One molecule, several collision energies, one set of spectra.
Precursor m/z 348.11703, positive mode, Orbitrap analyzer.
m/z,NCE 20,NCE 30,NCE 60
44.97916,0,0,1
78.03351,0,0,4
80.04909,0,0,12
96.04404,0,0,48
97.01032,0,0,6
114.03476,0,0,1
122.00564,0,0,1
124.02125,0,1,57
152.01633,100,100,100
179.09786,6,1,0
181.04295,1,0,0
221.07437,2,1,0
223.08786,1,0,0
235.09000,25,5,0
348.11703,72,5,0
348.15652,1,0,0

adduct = [M+H]+
fragments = 235.09000 C12H15N2OS+; 152.01633 C7H6NOS+; 124.02125 C6H6NS+; 96.04404 C5H6NO+; 80.04909 C5H6N+
formula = C17H18FN3O2S
smiles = CSc1ncccc1C(=O)N1CCC(COc2ccc(F)cn2)C1
